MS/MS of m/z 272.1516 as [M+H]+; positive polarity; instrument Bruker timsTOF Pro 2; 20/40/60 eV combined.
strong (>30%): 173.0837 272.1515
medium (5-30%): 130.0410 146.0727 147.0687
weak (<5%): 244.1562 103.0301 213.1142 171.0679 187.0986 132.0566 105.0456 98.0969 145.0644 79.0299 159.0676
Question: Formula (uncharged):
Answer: C14H17N5O
Question: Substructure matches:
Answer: lactam, aniline nitrogen, pyridine, piperazine
Question: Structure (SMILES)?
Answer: c1cnc2nc(N3CCN(C)C(=O)C3CC)ccc2n1
